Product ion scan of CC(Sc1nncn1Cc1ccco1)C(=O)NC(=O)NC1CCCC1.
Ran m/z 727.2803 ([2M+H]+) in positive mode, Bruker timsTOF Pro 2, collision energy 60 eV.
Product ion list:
abundant (above 30% of base peak):
81.033
less abundant (5-30%):
115.051 / 183.113 / 279.055
